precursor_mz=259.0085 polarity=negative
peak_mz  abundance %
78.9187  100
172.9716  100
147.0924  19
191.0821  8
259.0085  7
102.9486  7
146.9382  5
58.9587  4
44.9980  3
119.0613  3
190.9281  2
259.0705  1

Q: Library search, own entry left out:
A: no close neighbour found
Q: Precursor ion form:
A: [M-H]-
Q: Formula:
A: C9H13BrN2O2
Q: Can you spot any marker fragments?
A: 78.9187 = bromide
Q: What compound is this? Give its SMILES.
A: Cc1nn(C(C)CC(=O)O)c(C)c1Br
Q: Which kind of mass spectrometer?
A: Orbitrap ID-X, MSn scans merged into one pseudo-MS2
Q: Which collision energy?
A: stepped or merged NCE 15/20/40/60
